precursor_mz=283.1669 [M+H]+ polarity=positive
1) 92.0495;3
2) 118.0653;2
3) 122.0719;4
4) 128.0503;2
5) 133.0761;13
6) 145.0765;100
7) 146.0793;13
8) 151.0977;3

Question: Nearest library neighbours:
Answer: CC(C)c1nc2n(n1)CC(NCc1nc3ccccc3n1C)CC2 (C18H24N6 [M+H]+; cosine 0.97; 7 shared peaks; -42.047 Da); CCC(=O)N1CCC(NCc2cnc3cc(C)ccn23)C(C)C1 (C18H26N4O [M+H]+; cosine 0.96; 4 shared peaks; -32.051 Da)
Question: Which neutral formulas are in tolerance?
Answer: C13H27ClO4 (-0.6 ppm), C15H18N6 (+1.2 ppm), C12H27FN2S2 (-1.2 ppm); 19 CHNOPSFCl formulas within 10 ppm
Question: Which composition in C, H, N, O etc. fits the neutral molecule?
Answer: C15H18N6
Question: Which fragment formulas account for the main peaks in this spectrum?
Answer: 151.0977 C7H11N4+, 145.0765 C9H9N2+, 133.0761 C8H9N2+, 122.0719 C6H8N3+
Question: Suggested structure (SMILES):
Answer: Cn1c(CNC2CCc3ncnn3C2)nc2ccccc21
Question: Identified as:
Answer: N-[(1-methyl-1H-1,3-benzodiazol-2-yl)methyl]-5H,6H,7H,8H-[1,2,4]triazolo[1,5-a]pyridin-6-amine
Question: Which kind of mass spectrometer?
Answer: Bruker timsTOF Pro 2
Question: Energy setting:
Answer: 40 eV
Question: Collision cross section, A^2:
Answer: 161.7
